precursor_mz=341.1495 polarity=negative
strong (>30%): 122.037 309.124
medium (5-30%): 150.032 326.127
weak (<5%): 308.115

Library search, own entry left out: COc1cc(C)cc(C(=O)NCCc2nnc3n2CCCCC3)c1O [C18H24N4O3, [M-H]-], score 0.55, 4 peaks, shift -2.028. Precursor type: [M-H]-. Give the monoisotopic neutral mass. 342.1580. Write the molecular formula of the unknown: C19H22N2O4. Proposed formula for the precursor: C19H21N2O4-. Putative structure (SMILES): COc1cc(C)cc(C(=O)NCc2ccc(C(=O)N(C)C)cc2)c1O. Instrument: Bruker timsTOF Pro 2. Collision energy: 40 eV. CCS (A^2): 194.8.
